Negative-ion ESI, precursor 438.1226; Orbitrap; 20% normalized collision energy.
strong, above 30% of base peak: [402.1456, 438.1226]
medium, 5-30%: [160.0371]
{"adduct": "[M+Cl]-", "formula": "C18H24F3N3O2S", "rdbe": "7", "smiles": "C1CC(CNC(=O)Nc2cccc(C(F)(F)F)c2)(N2CCSCC2)CCO1"}
